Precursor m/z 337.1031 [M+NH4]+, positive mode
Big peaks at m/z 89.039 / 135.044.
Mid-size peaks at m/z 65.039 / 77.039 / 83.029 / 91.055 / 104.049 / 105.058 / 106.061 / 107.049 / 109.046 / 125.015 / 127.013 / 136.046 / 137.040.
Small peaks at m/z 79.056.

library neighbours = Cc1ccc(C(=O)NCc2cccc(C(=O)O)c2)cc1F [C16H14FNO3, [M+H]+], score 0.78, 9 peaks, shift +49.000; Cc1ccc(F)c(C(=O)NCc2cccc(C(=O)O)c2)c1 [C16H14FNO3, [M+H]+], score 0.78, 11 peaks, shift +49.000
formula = C13H15F2NO4S
fragments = 135.044 C8H7O2+; 105.058 C7H7N+; 77.039 C6H5+
diagnostic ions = 91.055 = benzyl/tropylium; 77.039 = phenyl
smiles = O=C(O)c1cccc(CNS(=O)(=O)CC2CC(F)(F)C2)c1
name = 3-{[(3,3-difluorocyclobutyl)methanesulfonamido]methyl}benzoic acid
instrument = Bruker timsTOF Pro 2
collision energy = 60 eV
ccs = 175.2
